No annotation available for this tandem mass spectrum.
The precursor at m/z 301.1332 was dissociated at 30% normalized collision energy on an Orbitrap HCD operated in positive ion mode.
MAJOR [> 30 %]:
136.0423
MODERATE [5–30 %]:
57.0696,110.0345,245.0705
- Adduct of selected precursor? [M+H]+
- Provide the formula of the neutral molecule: C12H20N4O3S
- Compound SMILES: CC(C)(C)n1cc(NC(=O)N2CCS(=O)(=O)CC2)cn1
